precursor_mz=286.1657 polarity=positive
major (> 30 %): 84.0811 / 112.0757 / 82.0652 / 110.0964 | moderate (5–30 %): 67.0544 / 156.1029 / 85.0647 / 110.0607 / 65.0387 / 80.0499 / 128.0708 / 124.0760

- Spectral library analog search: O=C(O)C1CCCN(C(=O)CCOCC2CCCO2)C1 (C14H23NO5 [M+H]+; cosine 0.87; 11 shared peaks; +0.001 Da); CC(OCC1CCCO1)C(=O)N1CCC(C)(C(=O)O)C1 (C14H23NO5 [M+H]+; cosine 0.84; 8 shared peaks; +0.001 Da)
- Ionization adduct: [M+H]+
- Formula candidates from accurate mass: C15H19N5O (-1.9 ppm), C10H19F4N5 (+2.7 ppm), C14H23NO5 (+2.8 ppm); 14 CHNOPSFCl formulas within 10 ppm
- Neutral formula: C14H23NO5
- Main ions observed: 112.0757 C6H10NO+; 84.0811 C5H10N+; 82.0652 C5H8N+
- Can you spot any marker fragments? 84.0811 = tetrahydropyridinium (piperidine type)
- 2D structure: CC(OCC1CCCO1)C(=O)N1CCCC(C(=O)O)C1
- MS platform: Bruker timsTOF Pro 2
- Energy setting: 60 eV
- Collision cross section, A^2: 161.7
